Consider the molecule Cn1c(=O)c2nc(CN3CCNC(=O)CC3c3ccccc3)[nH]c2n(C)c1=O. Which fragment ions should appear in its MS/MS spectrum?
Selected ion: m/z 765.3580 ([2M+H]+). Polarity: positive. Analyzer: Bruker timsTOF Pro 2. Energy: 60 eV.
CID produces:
86.062:20 87.057:5 131.050:16 174.093:97 191.119:100 193.072:49 193.100:8 203.120:5 383.183:4
